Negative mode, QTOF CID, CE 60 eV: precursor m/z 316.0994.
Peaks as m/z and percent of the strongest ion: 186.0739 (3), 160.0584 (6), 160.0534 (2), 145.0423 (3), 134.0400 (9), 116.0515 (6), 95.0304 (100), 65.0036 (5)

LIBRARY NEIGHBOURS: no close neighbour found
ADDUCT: [M-H]-
FORMULA: C17H16FNO4
SMILES: CN(C(=O)c1cc(C(=O)O)co1)C(c1ccc(F)cc1)C1CC1
